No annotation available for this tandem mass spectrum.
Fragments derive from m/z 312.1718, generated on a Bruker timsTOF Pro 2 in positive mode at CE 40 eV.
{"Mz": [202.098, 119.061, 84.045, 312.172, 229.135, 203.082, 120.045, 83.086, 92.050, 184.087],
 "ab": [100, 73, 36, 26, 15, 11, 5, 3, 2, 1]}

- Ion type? [M+H]+
- Deduce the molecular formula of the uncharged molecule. C18H21N3O2
- Translate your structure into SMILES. Cc1cc(=O)[nH]c(-c2ccc(NC(=O)CC3CCCC3)cc2)n1
